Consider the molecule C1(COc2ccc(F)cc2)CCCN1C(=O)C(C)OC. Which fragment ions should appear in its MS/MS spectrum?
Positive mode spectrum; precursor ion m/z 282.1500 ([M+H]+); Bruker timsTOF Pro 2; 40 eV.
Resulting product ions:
**Short [<5%]** 194.099 [C11H13FNO+] / 111.105 [C7H13N+] / 140.108 [C8H14NO+] / 151.056 [C9H8FO+] / 125.041 [C7H6FO+] / 109.046 [C7H6F+]
**Medium [5-30%]** 196.114 [C11H15FNO+] / 96.082 [C6H10N+] / 170.119 [C9H16NO2+] / 83.073 [C5H9N+] / 82.066 [C5H8N+] / 110.097 [C7H12N+] / 222.130 [C13H17FNO+] / 138.092
**Tall [>30%]** 84.081 [C5H10N+] / 112.077 [C6H10NO+]
